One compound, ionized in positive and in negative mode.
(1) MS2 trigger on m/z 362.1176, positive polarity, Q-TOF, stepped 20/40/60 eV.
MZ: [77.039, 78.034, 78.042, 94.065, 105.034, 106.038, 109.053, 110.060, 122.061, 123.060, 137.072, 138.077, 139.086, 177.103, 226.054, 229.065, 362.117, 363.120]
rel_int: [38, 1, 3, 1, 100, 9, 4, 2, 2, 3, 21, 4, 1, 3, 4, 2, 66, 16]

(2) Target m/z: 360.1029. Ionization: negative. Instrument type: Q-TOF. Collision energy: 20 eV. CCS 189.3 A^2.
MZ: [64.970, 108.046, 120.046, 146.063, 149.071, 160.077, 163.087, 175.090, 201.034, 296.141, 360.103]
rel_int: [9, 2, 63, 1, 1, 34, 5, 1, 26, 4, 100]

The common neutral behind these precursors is 361.1103 from 362.1176 as [M+H]+; 361.1102 from 360.1029 as [M-H]-.
Neutral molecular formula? C17H19N3O4S. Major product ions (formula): from the [M-H]- precursor, 160.077 C10H10NO-, 120.046 C7H6NO-, 64.970 HO2S-. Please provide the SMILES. COc1cc(CNS(=O)(=O)C2CN(C(=O)c3ccccc3)C2)ccn1.
